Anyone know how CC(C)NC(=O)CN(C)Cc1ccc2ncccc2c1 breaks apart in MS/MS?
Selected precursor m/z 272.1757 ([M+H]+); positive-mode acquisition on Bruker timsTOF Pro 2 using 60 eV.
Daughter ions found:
mz,intensity,formula
157.0767,2,C10H9N2+
142.0655,100,C10H8N+
141.0577,92,C10H7N+
140.0499,6,C10H6N+
130.0657,2,C9H8N+
116.0506,31,
115.0547,69,
114.0468,5,
89.0393,11,
